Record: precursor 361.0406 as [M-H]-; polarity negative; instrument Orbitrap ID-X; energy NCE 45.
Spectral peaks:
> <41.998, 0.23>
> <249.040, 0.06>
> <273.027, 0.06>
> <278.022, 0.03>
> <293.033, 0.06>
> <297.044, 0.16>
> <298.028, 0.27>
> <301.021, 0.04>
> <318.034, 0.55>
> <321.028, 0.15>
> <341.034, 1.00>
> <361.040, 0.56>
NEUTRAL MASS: 362.0490
PRECURSOR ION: C15H7F6N2O2-
FRAGMENTS: 341.034 C15H6F5N2O2-; 321.028 C15H5F4N2O2-; 297.044 C14H6F5N2-; 273.027 C14H4F3N2O-; 41.998 CNO-
NEUTRAL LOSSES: FH (hydrogen fluoride) to 341.034
DIAGNOSTIC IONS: 41.998 = cyanate
FORMULA: C15H8F6N2O2
RDBE: 10
CLASS: Benzimidazoles / Phenylbenzimidazoles
GROUPS: phenol; benzene ring; imidazole; trifluoromethyl
SMILES: O=c1[nH]c2cc(C(F)(F)F)ccc2n1-c1cc(C(F)(F)F)ccc1O
